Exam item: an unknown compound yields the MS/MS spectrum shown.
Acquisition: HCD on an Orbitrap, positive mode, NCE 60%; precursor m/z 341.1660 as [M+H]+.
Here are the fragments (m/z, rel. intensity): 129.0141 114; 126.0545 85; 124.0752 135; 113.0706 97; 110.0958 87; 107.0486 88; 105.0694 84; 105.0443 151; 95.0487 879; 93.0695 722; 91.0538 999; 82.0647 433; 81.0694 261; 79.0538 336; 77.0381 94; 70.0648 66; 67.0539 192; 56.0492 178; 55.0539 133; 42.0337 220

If [M+H]+ is correct, the neutral compound is 341.1660 - 1.0073 = 340.1587 Da.
Formula: C17H22F2N2O3, -3.3 ppm, RDBE 7 (one of 24 candidates at 5 ppm).
Subformula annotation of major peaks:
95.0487 C6H7O+, loss of C11H16F2N2O2
93.0695 C7H9+, loss of C10H14F2N2O3
91.0538 C7H7+, loss of C10H16F2N2O3
82.0647 C5H8N+, loss of C12H15F2NO3
81.0694 C6H9+, loss of C11H14F2N2O3
79.0538 C6H7+, loss of C11H16F2N2O3
67.0539 C5H7+, loss of C12H16F2N2O3
56.0492 C3H6N+, loss of C14H17F2NO3
42.0337 C2H4N+, loss of C15H19F2NO3
Conclusion: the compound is CC(COc1ccc(F)cc1F)NC(=O)N1CCC2(CCO2)CC1, formula C17H22F2N2O3.
